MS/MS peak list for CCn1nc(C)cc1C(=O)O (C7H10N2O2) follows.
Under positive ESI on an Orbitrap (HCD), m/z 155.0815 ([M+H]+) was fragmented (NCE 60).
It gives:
42.0336,3%
53.0019,8%
53.0383,54%
54.0335,50%
83.0599,3% [C4H7N2+]
109.0392,100% [C5H5N2O+]
127.0497,96% [C5H7N2O2+]
